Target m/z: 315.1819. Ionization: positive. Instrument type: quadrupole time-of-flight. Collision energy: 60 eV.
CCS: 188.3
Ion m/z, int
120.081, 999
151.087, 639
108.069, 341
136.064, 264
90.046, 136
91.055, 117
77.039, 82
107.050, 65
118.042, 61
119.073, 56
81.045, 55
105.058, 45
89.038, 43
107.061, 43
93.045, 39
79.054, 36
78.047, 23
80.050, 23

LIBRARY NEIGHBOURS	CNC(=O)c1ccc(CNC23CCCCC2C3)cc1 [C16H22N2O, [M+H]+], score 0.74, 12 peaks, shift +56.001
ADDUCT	[M+H]+
NEUTRAL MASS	314.1743
CANDIDATE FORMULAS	C17H22N4O2 (+1.1 ppm), C14H23FN4O3 (-2.5 ppm), C9H26N6O4S (+3.2 ppm), C15H27N2O3P (-4.2 ppm), C9H27ClN8S (-6.9 ppm); 29 CHNOPSFCl formulas within 10 ppm
FORMULA	C17H22N4O2
PRECURSOR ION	C17H23N4O2+
FRAGMENTS	151.087 C8H11N2O+; 136.064 C7H8N2O+; 120.081 C8H10N+; 108.069 C6H8N2+; 107.050 C7H7O+; 91.055 C7H7+; 90.046 C7H6+; 77.039 C6H5+
DIAGNOSTIC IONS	91.055 = benzyl/tropylium; 77.039 = phenyl
SMILES	n1(C)nc(C(=O)NCc2ccc(C(=O)NC)cc2)cc1C(C)C
